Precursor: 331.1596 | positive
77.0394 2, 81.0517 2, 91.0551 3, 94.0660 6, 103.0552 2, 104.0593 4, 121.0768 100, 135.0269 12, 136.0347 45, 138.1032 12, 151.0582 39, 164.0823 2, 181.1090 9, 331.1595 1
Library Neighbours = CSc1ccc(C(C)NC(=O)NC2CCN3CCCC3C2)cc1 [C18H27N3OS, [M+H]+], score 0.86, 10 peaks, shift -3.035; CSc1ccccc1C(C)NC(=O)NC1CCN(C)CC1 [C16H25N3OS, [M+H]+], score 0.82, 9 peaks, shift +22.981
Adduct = [M+H]+
Formula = C17H22N4OS
Precursor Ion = C17H23N4OS+
Diagnostic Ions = 91.0551 = benzyl/tropylium
Name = 1-[(1S)-1-[2-(methylsulfanyl)phenyl]ethyl]-3-(4,5,6,7-tetrahydro-1H-indazol-7-yl)urea
Smiles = CSc1ccccc1C(C)NC(=O)NC1CCCc2cn[nH]c21
Instrument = Bruker timsTOF Pro 2
Collision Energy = 20/40/60 eV combined
Ccs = 176.2
